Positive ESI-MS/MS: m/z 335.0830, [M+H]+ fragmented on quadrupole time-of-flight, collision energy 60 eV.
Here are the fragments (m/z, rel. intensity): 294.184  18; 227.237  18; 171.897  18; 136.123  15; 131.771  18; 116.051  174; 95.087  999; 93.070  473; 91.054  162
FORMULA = C13H19ClN2O4S
FRAGMENTS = 95.087 C7H11+, 93.070 C7H9+
SMILES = Cc1noc(Cl)c1CC(=O)NC1CCS(=O)(=O)C(C)(C)C1
